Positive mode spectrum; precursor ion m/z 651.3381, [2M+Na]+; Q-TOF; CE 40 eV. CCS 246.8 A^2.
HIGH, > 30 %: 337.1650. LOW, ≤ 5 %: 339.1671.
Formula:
C17H22N4O2
